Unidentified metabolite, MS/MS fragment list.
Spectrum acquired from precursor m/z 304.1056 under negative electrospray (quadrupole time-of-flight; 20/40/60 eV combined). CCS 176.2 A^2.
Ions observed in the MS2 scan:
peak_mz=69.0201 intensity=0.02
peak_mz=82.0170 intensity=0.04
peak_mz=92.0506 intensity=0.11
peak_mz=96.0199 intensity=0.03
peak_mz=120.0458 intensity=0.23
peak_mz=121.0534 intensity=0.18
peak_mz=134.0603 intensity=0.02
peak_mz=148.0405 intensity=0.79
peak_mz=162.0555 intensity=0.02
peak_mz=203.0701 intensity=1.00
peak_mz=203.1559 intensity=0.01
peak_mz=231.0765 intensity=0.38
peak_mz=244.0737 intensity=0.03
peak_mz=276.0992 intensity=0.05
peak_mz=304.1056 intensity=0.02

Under [M-H]-, neutral M equals 304.1056 + 1.0073 = 305.1129 Da.
Considering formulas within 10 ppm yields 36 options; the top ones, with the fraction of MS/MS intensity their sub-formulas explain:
C13H15N5O4 +1.5 ppm, 100%
C8H16ClN9O2 +4.4 ppm, 100%
C11H12FN9O -6.6 ppm, 100%
Coverage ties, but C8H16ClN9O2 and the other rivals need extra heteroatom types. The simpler C13H15N5O4 is right (+1.5 ppm; RDBE 9).
Going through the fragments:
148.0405 C8H6NO2-, loss of C5H8N4O2
120.0458 C7H6NO-, loss of C6H8N4O3
92.0506 C6H6N-, loss of C7H8N4O4
Give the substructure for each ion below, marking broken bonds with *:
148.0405 *Oc1ccc(NC(*)=O)c(C)c1
120.0458 *Nc1ccc(O*)cc1C
Annotation: N(C(=O)Cn1cnnn1)c1ccc(OCC(=O)OC)cc1C, C13H15N5O4
Some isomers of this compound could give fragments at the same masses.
